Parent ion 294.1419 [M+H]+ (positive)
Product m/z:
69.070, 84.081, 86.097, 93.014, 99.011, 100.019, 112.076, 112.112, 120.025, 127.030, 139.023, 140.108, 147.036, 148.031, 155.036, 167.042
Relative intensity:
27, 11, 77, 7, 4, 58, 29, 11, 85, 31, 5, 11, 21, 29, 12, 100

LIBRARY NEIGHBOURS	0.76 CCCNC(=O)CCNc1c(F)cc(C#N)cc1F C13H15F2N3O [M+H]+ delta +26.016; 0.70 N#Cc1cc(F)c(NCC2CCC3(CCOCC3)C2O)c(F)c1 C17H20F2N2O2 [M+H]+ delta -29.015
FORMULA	C15H17F2N3O
PRECURSOR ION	C15H18F2N3O+
FRAGMENTS	167.042 C8H5F2N2+, 120.025 C7H3FN+, 86.097 C5H12N+
SMILES	N#Cc1cc(F)c(NCCC(=O)N2CCCCC2)c(F)c1
INSTRUMENT	Bruker timsTOF Pro 2
COLLISION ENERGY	60 eV
CCS	169.6
